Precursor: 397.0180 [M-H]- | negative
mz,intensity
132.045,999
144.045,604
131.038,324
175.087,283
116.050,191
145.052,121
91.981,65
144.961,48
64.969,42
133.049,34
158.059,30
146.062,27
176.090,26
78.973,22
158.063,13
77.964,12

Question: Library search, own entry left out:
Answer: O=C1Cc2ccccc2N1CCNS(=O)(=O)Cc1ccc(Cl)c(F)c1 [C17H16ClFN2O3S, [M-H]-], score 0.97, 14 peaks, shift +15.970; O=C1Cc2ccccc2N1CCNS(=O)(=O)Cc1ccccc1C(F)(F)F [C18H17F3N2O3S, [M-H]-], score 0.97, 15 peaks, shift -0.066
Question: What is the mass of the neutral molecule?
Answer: 398.0259
Question: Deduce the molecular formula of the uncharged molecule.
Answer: C17H16Cl2N2O3S
Question: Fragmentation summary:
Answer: 175.087 C10H11N2O-; 144.961 C6H3Cl2-; 144.045 C9H6NO-; 132.045 C8H6NO-; 116.050 C8H6N-; 91.981 CH2NO2S-; 64.969 HO2S-
Question: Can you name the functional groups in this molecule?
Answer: lactam, sulfonamide, benzene ring, aryl chloride
Question: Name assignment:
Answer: 1-(3,5-dichlorophenyl)-N-[2-(2-oxo-2,3-dihydro-1H-indol-1-yl)ethyl]methanesulfonamide
Question: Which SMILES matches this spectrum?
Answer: O=C1Cc2ccccc2N1CCNS(=O)(=O)Cc1cc(Cl)cc(Cl)c1
Question: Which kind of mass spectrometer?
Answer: Bruker timsTOF Pro 2
Question: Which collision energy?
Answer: 60 eV
Question: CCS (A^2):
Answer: 184.8
